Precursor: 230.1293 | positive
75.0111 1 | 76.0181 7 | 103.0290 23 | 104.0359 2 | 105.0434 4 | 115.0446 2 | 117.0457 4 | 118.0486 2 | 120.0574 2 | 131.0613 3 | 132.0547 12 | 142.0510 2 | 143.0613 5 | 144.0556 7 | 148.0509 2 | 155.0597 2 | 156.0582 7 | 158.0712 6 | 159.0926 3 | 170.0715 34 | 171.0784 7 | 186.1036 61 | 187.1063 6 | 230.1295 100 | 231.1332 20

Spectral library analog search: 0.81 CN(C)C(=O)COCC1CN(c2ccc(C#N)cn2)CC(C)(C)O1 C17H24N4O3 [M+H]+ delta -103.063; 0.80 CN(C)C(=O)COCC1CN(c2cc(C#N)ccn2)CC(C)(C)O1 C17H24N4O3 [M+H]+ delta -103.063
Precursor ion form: [M+H-CH3OH]+
Candidate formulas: C14H19N3O2 (+2.0 ppm), C11H20FN3O3 (-2.4 ppm), C9H19F4N3O (+6.9 ppm), C7H16FN9O (+7.9 ppm); 8 CHNOPSFCl formulas within 10 ppm
So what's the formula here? C14H19N3O2
Annotate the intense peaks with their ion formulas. 186.1036 C11H12N3+; 170.0715 C10H8N3+; 103.0290 C6H3N2+
m/z 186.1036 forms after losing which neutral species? C2H4O
Propose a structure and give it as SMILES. CC1(C)CN(c2cccc(C#N)n2)CC(COC)O1
Instrument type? Bruker timsTOF Pro 2
Collision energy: 20/40/60 eV combined
CCS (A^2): 150.8
